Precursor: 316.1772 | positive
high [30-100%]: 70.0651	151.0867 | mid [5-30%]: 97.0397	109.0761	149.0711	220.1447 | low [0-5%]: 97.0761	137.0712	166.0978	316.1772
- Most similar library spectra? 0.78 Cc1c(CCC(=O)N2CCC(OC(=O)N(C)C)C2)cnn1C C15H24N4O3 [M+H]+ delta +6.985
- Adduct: [M+H]+
- Neutral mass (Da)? 315.1695
- Best-fit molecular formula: C16H21N5O2
- Which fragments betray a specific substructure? 70.0651 = pyrrolinium (proline/pyrrolidine immonium)
- how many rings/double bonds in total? 9
- Structure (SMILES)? Cc1n[nH]c(C)c1CCC(=O)N1CCC(Oc2cccnn2)C1
- Instrument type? Orbitrap ID-X
- CE: NCE 30
